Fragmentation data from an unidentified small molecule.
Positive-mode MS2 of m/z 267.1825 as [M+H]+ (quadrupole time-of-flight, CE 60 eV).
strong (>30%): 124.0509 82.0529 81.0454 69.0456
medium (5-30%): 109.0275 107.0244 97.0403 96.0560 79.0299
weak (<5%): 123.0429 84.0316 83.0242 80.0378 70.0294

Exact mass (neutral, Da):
266.1743
Deduce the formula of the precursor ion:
C13H23N4O2+
Q: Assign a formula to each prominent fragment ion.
124.0509 C5H6N3O+, 109.0275 C6H5O2+, 107.0244 C5H3N2O+, 97.0403 C4H5N2O+, 96.0560 C4H6N3+, 82.0529 C4H6N2+, 81.0454 C4H5N2+, 69.0456 C3H5N2+
The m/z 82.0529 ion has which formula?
C4H6N2+
Assign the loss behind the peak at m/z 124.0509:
C8H17NO
So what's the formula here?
C13H22N4O2
Anyone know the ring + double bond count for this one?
5
Which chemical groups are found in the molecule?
urea; morpholine; pyrazole
Structure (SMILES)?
CC(C)CC1COCCN1C(=O)Nc1cnn(C)c1
